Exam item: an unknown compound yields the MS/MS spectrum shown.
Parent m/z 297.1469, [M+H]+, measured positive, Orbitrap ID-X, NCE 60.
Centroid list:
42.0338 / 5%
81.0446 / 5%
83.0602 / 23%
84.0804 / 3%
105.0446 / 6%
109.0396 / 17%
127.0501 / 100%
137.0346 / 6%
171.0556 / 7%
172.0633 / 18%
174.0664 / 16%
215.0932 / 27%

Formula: C15H16N6O. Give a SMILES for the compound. Cc1cc(C)n(-c2ccc(NC(=O)c3cn(C)cn3)cn2)n1.
